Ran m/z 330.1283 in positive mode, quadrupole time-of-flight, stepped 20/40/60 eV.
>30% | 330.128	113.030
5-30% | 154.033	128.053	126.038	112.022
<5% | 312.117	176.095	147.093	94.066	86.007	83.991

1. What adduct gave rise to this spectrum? [M+H]+
2. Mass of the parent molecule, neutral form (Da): 329.1198
3. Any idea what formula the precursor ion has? C17H20N3O2S+
4. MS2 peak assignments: 154.033 C7H8NOS+, 128.053 C6H10NS+, 126.038 C6H8NS+, 113.030 C5H7NS+, 112.022 C5H6NS+, 86.007 C3H4NS+
5. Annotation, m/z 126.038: C6H8NS+
6. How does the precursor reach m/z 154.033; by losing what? C10H12N2O
7. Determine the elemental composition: C17H19N3O2S
8. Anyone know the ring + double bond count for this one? 10
9. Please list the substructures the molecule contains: amide, lactam, benzene ring, thiazole
10. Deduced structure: c12cc(NC(=O)c3cnc(C(C)C)s3)ccc1NC(=O)CCC2
